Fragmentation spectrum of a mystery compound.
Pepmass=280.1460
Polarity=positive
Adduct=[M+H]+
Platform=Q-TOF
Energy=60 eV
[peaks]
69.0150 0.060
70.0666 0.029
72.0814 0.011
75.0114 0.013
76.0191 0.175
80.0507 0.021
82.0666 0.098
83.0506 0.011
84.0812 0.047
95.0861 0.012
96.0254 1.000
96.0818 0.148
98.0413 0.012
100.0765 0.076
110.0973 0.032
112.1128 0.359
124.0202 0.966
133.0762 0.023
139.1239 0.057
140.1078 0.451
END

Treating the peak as [M+H]+ leaves a neutral of 280.1460 - 1.0073 = 279.1387 Da.
10 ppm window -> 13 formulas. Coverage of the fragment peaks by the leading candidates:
C14H18FN3O2 +1.5 ppm, 93%
C7H15F2N9O +7.0 ppm, 50%
C9H21N5O3S +7.9 ppm, 60%
The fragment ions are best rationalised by C14H18FN3O2 (delta +1.5 ppm, RDBE 7).
Fragment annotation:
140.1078 C8H14NO+, loss of C6H5FN2O
124.0202 C6H3FNO+, loss of C8H16N2O
112.1128 C7H14N+, loss of C7H5FN2O2
96.0818 C6H10N+, loss of C8H9FN2O2
96.0254 C5H3FN+, loss of C9H16N2O2
Portions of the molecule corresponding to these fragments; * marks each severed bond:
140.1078 *CC(C)N1CCCCC1=O
124.0202 *C(=O)c1ccncc1F
96.0254 *c1ccncc1F
Everything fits CC(CNC(=O)c1ccncc1F)N1CCCCC1=O, a C14H18FN3O2 molecule.
